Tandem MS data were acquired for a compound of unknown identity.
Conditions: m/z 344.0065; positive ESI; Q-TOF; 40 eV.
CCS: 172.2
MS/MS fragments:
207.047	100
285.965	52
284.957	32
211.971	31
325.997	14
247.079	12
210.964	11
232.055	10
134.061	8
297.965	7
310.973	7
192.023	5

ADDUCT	[M+H]+
FRAGMENTS	325.997 C12H13BrN3OS+; 285.965 C9H9BrN3OS+; 247.079 C12H13N3OS+
NEUTRAL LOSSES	H2O (water) to 325.997
FORMULA	C12H14BrN3O2S
SMILES	COc1ccc(-c2nnc(SCCCO)[nH]2)cc1Br
